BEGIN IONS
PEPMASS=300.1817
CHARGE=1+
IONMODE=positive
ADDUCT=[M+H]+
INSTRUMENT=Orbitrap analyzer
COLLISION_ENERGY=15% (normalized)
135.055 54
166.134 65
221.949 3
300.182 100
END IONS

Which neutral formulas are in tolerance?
C16H21N5O (-0.6 ppm), C16H29NS2 (+0.9 ppm), C8H23ClFN9 (-1.6 ppm), C11H21F4N5 (+3.7 ppm), C13H27F2NO2S (+4.6 ppm); 9 CHNOPSFCl formulas within 5 ppm
Best-fit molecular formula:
C16H21N5O
Fragment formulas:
166.134 C9H16N3+, 135.055 C7H7N2O+
Identify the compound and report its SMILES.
Cc1cc(NC(=O)N2CCC(Cc3cnn(C)c3)C2)ccn1
